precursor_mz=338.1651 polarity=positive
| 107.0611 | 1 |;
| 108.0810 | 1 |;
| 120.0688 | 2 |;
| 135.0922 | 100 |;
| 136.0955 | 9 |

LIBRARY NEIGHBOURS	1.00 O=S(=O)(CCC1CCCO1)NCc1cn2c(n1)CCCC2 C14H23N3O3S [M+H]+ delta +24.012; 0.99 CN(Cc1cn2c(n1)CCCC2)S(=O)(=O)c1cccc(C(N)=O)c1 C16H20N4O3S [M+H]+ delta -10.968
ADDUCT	[M+H]+
NEUTRAL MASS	337.1572
CANDIDATE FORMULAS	C13H17F2N9 (+1.0 ppm), C15H23N5O2S (+1.7 ppm), C12H21F6N3O (-3.1 ppm), C20H20FN3O (-3.6 ppm), C8H23F3N7O2P (-7.3 ppm); 38 CHNOPSFCl formulas within 10 ppm
FORMULA	C15H23N5O2S
FRAGMENTS	135.0922 C8H11N2+
SMILES	CC(C)Cn1cnc(S(=O)(=O)NCc2cn3c(n2)CCCC3)c1
INSTRUMENT	Bruker timsTOF Pro 2
COLLISION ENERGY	40 eV
CCS	183.3
